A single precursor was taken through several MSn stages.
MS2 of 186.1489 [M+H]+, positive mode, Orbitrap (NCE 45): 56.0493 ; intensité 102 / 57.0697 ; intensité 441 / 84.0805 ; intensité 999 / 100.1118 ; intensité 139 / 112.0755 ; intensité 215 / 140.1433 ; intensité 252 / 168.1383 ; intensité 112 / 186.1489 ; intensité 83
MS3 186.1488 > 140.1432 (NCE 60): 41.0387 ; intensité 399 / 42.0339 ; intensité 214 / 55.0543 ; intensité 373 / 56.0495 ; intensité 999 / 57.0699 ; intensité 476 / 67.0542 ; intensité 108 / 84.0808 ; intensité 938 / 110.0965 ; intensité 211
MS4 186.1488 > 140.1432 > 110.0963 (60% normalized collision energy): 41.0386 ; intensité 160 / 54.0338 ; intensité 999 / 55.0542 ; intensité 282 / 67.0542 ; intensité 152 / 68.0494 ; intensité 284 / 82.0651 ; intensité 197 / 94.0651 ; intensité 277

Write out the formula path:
C10H20NO2+ -(CH2O2)-> C9H18N+ -(C2H6)-> C7H12N+
- Deduce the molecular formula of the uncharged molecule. C10H19NO2
- Can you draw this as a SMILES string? CC(C)CN1CCCC(C(=O)O)C1
